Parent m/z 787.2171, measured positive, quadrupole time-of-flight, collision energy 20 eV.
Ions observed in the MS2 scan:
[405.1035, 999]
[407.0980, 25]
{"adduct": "[2M+Na]+", "formula": "C16H22N4O3S2"}
